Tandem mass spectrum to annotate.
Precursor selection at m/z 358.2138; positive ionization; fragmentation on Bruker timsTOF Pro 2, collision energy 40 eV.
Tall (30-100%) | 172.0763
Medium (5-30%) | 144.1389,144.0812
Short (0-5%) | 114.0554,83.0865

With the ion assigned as [M+H]+, the free molecule has mass 358.2138 - 1.0073 = 357.2065.
Mass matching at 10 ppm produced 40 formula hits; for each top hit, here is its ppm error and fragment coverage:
C18H24FN7 -3.4 ppm, 99%
C20H27N3O3 +3.6 ppm, 100%
C20H27F4N -4.0 ppm, 92%
C25H27NO -7.7 ppm, 99%
The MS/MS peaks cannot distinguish C20H27N3O3 from C18H24FN7. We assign C20H27N3O3 (+3.6 ppm error, RDBE 9).
With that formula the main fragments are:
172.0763 C11H10NO+, loss of C9H18N2O2
144.1389 C8H18NO+, loss of C12H10N2O2
144.0812 C10H10N+, loss of C10H18N2O3
The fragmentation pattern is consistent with CC(C)CC1COCCN1C(=O)NCc1cc2ccccc2n(C)c1=O, formula C20H27N3O3.
A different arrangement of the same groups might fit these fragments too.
